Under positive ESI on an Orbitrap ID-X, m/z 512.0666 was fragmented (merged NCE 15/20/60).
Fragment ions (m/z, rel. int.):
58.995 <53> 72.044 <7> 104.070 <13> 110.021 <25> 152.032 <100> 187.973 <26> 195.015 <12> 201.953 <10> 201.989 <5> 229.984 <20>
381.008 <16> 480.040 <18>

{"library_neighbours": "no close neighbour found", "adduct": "[M+H]+", "neutral_mass": "511.0592", "formula": "C19H18ClF4N3O5S", "smiles": "COC(=O)CCNC(=O)C(C)Sc1cc(-n2c(=O)cc(C(F)(F)F)n(C)c2=O)c(F)cc1Cl", "name": "Tiafenacil"}
